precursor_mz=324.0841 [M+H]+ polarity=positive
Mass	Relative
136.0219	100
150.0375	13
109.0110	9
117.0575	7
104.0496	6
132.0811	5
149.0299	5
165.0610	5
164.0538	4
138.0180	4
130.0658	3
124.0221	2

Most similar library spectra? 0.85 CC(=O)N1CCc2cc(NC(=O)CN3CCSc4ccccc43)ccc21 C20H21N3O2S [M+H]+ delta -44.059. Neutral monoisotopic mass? 323.0762. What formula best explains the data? C14H17N3O2S2. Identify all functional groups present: aniline nitrogen, sulfonamide, thioether, benzene ring, imidazole. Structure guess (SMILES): Cc1nc(S(=O)(=O)N2CC(C)Sc3ccccc32)cn1C. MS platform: Bruker timsTOF Pro 2. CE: 60 eV. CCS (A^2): 167.2.
